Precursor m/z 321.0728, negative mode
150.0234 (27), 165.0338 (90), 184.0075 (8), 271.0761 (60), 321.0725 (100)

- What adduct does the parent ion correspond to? [M-H]-
- Best-fit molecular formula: C12H16F2N2O4S
- Which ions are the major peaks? 271.0761 C11H15N2O4S-; 184.0075 C7H6NO3S-; 165.0338 C4H9N2O3S-; 150.0234 C4H8NO3S-
- What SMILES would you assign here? O=S(=O)(NCc1ccccc1OC(F)F)N1CCOCC1
- Which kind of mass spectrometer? Bruker timsTOF Pro 2
- Which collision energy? 20 eV
- Collision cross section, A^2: 163.5
